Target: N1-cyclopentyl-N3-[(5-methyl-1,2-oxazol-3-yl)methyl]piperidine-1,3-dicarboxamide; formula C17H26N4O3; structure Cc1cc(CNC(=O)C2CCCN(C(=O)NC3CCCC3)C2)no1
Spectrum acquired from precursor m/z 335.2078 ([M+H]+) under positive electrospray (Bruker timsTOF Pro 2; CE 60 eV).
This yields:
Major (over 30%): m/z 84.0809
Moderate (5 to 30%): m/z 155.0264 / 113.0714 / 112.0761 / 96.0445 / 94.0654 / 82.0655 / 67.0542
Minor (up to 5%): m/z 149.0706 / 139.0875 / 137.0710 / 126.0918 / 110.0611 / 100.0760 / 77.0391 / 69.0700
